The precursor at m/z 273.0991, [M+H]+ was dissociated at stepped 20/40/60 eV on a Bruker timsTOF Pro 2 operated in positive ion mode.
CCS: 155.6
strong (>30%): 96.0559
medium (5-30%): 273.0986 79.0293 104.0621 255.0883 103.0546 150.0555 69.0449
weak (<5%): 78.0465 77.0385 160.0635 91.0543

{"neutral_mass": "272.0909", "formula": "C13H12N4O3", "precursor_ion": "C13H13N4O3+", "fragments": "104.0621 C8H8+; 96.0559 C4H6N3+; 79.0293 C4H3N2+", "smiles": "O=C(CCc1cccc([N+](=O)[O-])c1)Nc1cnccn1"}
